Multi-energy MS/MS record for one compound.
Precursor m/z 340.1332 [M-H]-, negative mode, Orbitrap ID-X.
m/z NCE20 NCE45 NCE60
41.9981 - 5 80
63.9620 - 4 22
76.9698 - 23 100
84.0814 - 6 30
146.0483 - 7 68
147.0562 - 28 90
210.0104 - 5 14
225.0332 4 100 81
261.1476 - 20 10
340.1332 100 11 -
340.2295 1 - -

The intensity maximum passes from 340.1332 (C15H22N3O4S-) at low energy to 76.9698 (CHO2S-) at high energy.
Molecular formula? C15H23N3O4S. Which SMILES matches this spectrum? CC1CN(C(=O)NCc2cccc(NS(C)(=O)=O)c2)CCCO1.
